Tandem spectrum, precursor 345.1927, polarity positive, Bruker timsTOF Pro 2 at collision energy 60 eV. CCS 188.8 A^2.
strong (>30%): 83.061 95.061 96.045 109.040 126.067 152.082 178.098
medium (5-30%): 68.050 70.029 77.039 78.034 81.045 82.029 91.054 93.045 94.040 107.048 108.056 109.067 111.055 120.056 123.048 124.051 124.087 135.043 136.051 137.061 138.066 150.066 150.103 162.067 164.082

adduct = [M+H]+
formula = C18H24N4O3
smiles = COc1ccc(OCCN2CCN(c3nccc(OC)n3)CC2)cc1
